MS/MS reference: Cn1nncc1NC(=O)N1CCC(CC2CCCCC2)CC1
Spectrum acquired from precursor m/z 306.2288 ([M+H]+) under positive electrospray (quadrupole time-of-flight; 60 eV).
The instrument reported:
0-5%: m/z 182.191 [C12H24N+] 95.086 [C7H11+] 81.070 [C6H9+]
5-30%: m/z 83.024 [C3H3N2O+] 69.045 [C3H5N2+]
30-100%: m/z 125.046 [C4H5N4O+]
